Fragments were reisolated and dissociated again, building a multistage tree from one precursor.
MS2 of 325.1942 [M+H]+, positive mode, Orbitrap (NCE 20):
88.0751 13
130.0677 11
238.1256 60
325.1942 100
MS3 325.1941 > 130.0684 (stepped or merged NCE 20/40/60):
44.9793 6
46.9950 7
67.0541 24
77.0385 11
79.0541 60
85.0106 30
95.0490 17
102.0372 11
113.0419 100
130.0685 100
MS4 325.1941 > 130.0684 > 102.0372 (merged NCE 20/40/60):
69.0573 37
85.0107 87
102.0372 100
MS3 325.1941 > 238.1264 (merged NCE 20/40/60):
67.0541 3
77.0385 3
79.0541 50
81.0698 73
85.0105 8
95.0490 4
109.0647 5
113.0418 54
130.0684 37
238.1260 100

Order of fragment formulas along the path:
C17H29N2O2S+ -(C11H17NO2)-> C6H12NS+ -(C2H4)-> C4H8NS+
C17H29N2O2S+ -(C4H9NO)-> C13H20NOS+
What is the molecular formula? C17H28N2O2S. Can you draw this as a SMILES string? O=C(NCC1(N2CCOCC2)CCSCC1)C1CC=CCC1.
